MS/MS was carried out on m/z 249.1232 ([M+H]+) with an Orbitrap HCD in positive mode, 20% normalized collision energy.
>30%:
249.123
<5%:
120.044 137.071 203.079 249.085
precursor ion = C13H17N2O3+
formula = C13H16N2O3
smiles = Cc1ccc(C(=O)NC2CCC(C(=O)O)C2)cn1
